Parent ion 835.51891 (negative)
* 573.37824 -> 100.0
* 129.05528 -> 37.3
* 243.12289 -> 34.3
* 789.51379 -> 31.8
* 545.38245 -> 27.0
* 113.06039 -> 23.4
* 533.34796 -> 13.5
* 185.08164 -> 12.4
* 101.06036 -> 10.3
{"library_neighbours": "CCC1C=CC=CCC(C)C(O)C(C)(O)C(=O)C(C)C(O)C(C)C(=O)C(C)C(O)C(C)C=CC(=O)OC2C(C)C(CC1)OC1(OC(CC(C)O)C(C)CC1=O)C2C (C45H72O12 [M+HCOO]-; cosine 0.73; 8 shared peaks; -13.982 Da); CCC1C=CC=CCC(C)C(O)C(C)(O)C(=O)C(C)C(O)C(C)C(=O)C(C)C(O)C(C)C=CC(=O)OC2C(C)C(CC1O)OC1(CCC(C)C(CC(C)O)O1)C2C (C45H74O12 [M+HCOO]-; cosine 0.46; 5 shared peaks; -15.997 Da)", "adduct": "[M+HCOO]-", "formula": "C45H74O11", "fragments": "789.51379 C45H73O11-; 573.37824 C34H53O7-; 129.05528 C6H9O3-", "rdbe": "9", "class": "Phenylpropanoids and polyketides / Macrolides and analogues", "np_class": "Polyketides > Macrolides", "groups": "lactone; ketone; alcohol", "smiles": "CCC1C=CC=CCC(C)C(O)C(C)(O)C(=O)C(C)C(O)C(C)C(=O)C(C)C(O)C(C)C=CC(=O)OC2C(C)C(CC1)OC1(CCC(C)C(CC(C)O)O1)C2C", "name": "Oligomycin A", "reported_from": "Streptomyces avermitilis, Streptomyces libani, Streptomyces diastatochromogenes, Streptomyces xinghaiensis, among others", "instrument": "Orbitrap ID-X", "collision_energy": "NCE 15%"}
